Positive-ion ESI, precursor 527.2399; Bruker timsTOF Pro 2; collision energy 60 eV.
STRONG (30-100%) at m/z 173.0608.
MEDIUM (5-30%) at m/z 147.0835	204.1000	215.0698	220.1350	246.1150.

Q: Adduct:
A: [2M+H]+
Q: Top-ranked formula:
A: C14H17NO4
Q: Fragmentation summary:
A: 220.1350 C13H18NO2+, 204.1000 C12H14NO2+, 173.0608 C11H9O2+
Q: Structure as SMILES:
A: C1CC(C(=O)O)C(c2ccc(OC)cc2)N(C)C1=O
Q: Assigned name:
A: 2-(4-methoxyphenyl)-1-methyl-6-oxopiperidine-3-carboxylic acid
